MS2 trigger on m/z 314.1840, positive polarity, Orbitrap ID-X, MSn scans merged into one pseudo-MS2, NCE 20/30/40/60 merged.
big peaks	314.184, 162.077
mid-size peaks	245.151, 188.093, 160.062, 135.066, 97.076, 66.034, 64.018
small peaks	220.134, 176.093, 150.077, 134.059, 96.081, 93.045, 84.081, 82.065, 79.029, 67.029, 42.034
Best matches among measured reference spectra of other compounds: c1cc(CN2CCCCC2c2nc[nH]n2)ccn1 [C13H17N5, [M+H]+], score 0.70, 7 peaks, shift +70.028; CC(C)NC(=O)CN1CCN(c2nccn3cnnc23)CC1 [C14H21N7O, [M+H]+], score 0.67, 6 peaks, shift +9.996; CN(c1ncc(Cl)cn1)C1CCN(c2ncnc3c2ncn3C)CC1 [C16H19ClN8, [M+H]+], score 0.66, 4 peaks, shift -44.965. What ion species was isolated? [M+H]+. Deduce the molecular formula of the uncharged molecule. C14H19N9. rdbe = 10. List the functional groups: tertiary amine. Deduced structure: N(C)(CCn1ccnn1)C1CN(c2ccc3nnc(C)n3n2)C1.
